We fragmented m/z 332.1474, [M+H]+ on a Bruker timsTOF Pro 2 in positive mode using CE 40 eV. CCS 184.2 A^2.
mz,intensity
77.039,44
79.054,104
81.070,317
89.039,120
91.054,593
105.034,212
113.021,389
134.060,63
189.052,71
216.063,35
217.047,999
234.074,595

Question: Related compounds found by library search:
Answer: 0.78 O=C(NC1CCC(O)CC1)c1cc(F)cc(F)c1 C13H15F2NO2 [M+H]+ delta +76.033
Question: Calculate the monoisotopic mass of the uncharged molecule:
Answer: 331.1395
Question: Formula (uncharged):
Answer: C16H20F3NO3
Question: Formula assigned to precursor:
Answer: C16H21F3NO3+
Question: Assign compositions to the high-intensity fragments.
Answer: 234.074 C10H11F3NO2+; 217.047 C10H8F3O2+; 113.021 C3H4F3O+; 105.034 C7H5O+; 91.054 C7H7+; 89.039 C7H5+; 81.070 C6H9+; 79.054 C6H7+
Question: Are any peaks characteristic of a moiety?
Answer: 105.034 = benzoyl; 91.054 = benzyl/tropylium; 77.039 = phenyl
Question: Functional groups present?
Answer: amide; alcohol; benzene ring; trifluoromethyl
Question: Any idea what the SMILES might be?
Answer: O=C(NC1CCC(O)CC1)c1ccc(COCC(F)(F)F)cc1
